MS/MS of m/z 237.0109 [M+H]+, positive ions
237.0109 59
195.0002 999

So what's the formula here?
C5H8N4O3S2
Q: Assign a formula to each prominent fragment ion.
195.0002 C3H7N4O2S2+
State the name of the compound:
methazolamide
Deduced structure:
n1c(S(N)(=O)=O)sc(=NC(C)=O)n1C
Instrument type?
Orbitrap ID-X
Energy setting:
NCE 20
